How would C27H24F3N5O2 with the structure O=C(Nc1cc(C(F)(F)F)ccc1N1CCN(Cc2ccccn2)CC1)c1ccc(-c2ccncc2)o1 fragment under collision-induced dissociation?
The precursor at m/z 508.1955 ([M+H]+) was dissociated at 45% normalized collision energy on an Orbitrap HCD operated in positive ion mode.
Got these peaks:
ProductMz: 172.0392,135.0914,110.0597,134.0836,93.0569,118.0648,161.1072,363.1430,133.0758,106.0647,243.0987,174.0546,229.0588,94.0647,311.0638,146.0596
intensity: 100,63,13,10,7,6,5,4,4,3,3,3,3,3,3,3
